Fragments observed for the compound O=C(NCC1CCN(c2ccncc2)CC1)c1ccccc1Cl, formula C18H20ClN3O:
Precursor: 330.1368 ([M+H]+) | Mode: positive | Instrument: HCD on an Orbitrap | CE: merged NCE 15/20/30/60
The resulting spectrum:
low, up to 5%: 120.0680 79.0414 121.0759 161.1071 95.0602 | mid, 5 to 30%: 108.0680 175.1229 107.0602 | high, over 30%: 330.1366 138.9943
